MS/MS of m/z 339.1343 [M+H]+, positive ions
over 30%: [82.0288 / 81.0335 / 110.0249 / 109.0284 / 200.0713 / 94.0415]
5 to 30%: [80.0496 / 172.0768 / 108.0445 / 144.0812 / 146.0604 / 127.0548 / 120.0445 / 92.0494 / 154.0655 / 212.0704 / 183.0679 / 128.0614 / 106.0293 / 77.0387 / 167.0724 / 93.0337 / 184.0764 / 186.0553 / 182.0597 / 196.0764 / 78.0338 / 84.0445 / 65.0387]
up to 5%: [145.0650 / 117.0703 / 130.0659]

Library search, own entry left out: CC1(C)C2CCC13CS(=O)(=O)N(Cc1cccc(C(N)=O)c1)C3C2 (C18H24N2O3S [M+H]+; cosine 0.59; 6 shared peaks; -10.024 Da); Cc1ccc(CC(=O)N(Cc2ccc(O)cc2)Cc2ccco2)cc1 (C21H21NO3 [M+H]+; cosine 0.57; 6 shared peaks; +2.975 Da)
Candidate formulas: C11H20ClFN6O3 (+0.2 ppm), C19H18N2O4 (+1.1 ppm), C9H20Cl2N10 (+6.1 ppm), C10H17F3N8S (+6.3 ppm); 70 CHNOPSFCl formulas within 10 ppm
Formula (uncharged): C19H18N2O4
Can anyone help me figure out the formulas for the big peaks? 200.0713 C12H10NO2+, 172.0768 C11H10NO+, 110.0249 C5H4NO2+, 109.0284 C6H5O2+, 94.0415 C6H6O+, 82.0288 C4H4NO+, 81.0335 C5H5O+, 80.0496 C5H6N+
In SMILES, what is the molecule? CCOc1ccc(Oc2ccccc2NC(=O)c2cc(C)no2)cc1
MS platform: Bruker timsTOF Pro 2
Energy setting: 60 eV
CCS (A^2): 185.6
